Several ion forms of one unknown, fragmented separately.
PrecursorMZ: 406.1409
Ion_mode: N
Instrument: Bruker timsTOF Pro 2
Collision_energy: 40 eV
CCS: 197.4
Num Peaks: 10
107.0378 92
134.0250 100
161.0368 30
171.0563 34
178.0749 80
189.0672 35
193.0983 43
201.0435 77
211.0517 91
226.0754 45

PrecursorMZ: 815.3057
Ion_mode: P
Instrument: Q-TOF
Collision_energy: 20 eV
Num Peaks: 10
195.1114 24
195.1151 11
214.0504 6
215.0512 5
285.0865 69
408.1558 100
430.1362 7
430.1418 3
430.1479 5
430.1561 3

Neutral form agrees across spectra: 407.1482 from 406.1409 as [M-H]-, 407.1492 from 815.3057 as [2M+H]+.
Which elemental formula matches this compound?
C22H21N3O5
Major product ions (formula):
from the [M-H]- precursor, 211.0517 C12H7N2O2-; 193.0983 C10H13N2O2-; 178.0749 C9H10N2O2-; 134.0250 C7H4NO2-; 107.0378 C6H5NO-
Please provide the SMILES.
c1ccc(NC(=O)c2ccco2)c(C(=O)NC(C)C(=O)Nc2ccc(OC)cc2)c1
